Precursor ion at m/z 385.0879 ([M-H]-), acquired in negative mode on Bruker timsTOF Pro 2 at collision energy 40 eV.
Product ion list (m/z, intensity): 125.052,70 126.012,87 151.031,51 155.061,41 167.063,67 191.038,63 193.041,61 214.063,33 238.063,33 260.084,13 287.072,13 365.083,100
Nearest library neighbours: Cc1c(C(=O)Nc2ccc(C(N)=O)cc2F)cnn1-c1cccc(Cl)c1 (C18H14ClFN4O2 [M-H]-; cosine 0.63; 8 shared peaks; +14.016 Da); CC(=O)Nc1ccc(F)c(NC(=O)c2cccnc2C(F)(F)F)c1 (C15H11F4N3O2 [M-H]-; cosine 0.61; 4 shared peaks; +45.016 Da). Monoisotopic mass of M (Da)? 386.0946. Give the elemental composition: C19H16ClFN4O2. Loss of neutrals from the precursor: FH (hydrogen fluoride) to 365.083. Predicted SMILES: CC(=O)Nc1ccc(F)c(NC(=O)c2cnn(-c3ccccc3Cl)c2C)c1. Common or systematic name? 1-(2-chlorophenyl)-N-(5-acetamido-2-fluorophenyl)-5-methyl-1H-pyrazole-4-carboxamide.
